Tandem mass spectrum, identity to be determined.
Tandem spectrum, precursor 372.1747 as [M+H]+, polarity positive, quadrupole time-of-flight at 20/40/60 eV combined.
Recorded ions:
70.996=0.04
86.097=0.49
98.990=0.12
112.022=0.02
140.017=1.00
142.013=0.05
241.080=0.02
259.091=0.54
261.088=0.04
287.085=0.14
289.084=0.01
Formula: C20H25N3O2S. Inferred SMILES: Cc1nc(C(=O)NC(Cc2ccccc2)C(=O)N2CCCCC2)c(C)s1. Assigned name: 2,5-dimethyl-N-[1-oxo-3-phenyl-1-(piperidin-1-yl)propan-2-yl]-1,3-thiazole-4-carboxamide.
